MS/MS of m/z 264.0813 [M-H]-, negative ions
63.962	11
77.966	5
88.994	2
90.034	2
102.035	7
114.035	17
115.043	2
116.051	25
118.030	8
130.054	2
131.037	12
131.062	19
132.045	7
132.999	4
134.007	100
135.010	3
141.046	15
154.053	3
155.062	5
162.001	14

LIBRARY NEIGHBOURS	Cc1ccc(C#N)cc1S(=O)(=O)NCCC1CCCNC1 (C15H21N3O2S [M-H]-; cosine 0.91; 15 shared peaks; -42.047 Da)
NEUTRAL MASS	265.0885
FORMULA	C12H15N3O2S
SMILES	Cc1ccc(C#N)cc1S(=O)(=O)NC1CCNC1
NAME	5-cyano-2-methyl-N-(pyrrolidin-3-yl)benzene-1-sulfonamide
INSTRUMENT	Bruker timsTOF Pro 2
COLLISION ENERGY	60 eV
CCS	158.1
